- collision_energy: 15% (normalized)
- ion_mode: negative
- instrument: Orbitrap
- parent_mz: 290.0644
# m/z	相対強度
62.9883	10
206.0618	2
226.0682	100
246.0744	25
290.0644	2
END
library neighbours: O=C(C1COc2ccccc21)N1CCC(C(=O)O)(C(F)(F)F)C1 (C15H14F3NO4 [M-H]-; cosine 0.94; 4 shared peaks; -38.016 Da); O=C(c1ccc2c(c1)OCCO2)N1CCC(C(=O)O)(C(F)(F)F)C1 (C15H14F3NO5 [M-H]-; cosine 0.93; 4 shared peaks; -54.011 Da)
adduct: [M-H]-
candidate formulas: C12H12F3NO4 (-0.6 ppm), C8H18ClNO8 (-1.4 ppm), C7H18FN3O4S2 (-2.1 ppm), C6H13F3N5O3P (+3.0 ppm); 23 CHNOPSFCl formulas within 5 ppm
formula: C12H12F3NO4
fragments: 246.0744 C11H11F3NO2-; 226.0682 C11H10F2NO2-
smiles: Cc1ccc(C(=O)N2CCC(C(=O)O)(C(F)(F)F)C2)o1
